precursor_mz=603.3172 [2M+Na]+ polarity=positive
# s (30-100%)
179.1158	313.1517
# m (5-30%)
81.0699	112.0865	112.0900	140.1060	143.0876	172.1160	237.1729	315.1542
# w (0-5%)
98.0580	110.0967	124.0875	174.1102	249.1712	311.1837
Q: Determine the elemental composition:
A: C16H22N2O3
Q: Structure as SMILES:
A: CC(CCN1CCCC1=O)NC(=O)Cc1ccccc1O
Q: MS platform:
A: Bruker timsTOF Pro 2
Q: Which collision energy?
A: 60 eV
Q: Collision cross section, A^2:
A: 240.0
